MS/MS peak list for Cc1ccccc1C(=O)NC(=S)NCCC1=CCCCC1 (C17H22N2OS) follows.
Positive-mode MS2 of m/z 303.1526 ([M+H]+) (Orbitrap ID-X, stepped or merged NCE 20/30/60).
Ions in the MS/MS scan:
57.070 2 C4H9+
67.054 23 C5H7+
91.054 33 C7H7+
93.070 12 C7H9+
109.064 11
109.101 20 C8H13+
119.049 100 C8H7O+
136.076 26 C8H10NO+
165.007 3
195.059 42 C9H11N2OS+
207.059 3 C10H11N2OS+
225.010 2
303.153 63 C17H23N2OS+
